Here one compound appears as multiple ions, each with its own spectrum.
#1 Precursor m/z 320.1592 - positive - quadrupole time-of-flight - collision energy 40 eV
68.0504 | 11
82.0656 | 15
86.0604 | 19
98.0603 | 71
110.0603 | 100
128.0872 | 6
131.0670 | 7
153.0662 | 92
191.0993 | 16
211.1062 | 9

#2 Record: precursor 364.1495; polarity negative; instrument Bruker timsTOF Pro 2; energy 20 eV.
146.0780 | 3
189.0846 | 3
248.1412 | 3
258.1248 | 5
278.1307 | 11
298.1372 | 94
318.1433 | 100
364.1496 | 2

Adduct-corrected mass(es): 319.1519 from 320.1592 as [M+H]+, 319.1513 from 364.1495 as [M+HCOO]-.
Q: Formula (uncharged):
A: C14H20F3N3O2
Q: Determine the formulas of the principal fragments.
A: from the [M+HCOO]- precursor, 318.1433 C14H19F3N3O2-; 298.1372 C14H18F2N3O2-; 278.1307 C14H17FN3O2-; 258.1248 C14H16N3O2-; 189.0846 C8H11F2N2O-
Q: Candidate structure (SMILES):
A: Cc1noc(C)c1CNC(=O)NC(C1CCCC1)C(F)(F)F
